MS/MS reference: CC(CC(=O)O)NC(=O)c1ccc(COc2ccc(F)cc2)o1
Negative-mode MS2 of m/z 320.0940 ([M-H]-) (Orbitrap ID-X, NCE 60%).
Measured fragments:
41.9983 -- 1000 = CNO- / 110.0248 -- 710 = C5H4NO2- / 163.0567 -- 706 = C10H8FO- / 111.0252 -- 241 = C6H4FO- / 135.0254 -- 229 / 161.0412 -- 166 = C10H6FO- / 191.0514 -- 71 = C11H8FO2- / 67.0187 -- 69 = C4H3O- / 148.0331 -- 67 / 143.0504 -- 54 = C10H7O-
